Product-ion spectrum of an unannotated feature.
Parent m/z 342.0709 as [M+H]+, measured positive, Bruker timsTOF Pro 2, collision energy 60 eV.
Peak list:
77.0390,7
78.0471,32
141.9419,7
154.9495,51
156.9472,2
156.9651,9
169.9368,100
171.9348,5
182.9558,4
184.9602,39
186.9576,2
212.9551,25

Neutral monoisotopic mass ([M+H]+): 342.0709 - 1.0073 = 341.0636 Da
Allowing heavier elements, C15H20BrNO3 fits at +2.8 ppm (RDBE 6).
Peak-by-peak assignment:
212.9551 C8H6BrO2+, loss of C7H15NO
184.9602 C7H6BrO+, loss of C8H15NO2
169.9368 C6H3BrO+, loss of C9H18NO2
154.9495 C6H4Br+, loss of C9H17NO3
78.0471 C6H6+, loss of C9H15BrNO3
Hence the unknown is C1(OC(C)C)CC(NC(=O)c2cc(OC)ccc2Br)C1, corresponding to C15H20BrNO3.
